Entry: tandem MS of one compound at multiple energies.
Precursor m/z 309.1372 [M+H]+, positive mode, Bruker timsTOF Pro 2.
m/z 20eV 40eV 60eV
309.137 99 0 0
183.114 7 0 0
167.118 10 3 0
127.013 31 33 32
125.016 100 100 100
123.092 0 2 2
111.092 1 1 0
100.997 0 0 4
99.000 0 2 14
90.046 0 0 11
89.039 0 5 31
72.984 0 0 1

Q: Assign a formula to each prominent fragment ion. 125.016 C7H6Cl+, 90.046 C7H6+, 89.039 C7H5+. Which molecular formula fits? C16H21ClN2O2. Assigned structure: Cc1nn(CC(O)COCc2ccc(Cl)cc2)c(C)c1C.
